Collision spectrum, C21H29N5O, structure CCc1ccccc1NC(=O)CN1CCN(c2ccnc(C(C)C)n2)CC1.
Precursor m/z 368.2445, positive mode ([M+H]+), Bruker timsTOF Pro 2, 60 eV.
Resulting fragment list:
69.0452 99 C3H5N2+
95.0612 274 C5H7N2+
107.0613 140 C6H7N2+
108.0686 98 C6H8N2+
121.0772 220 C7H9N2+
122.0724 102 C6H8N3+
122.0847 338 C7H10N2+
123.0922 183 C7H11N2+
137.1081 311
138.1049 144 C7H12N3+
147.0800 109 C10H11O+
148.0880 275 C8H10N3+
149.0960 227
150.1035 735 C8H12N3+
164.1196 999 C9H14N3+
174.1036 95 C10H12N3+
175.1109 111
190.1347 369 C11H16N3+
192.1503 172 C11H18N3+
219.1619 115 C12H19N4+
CCS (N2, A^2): 201.9
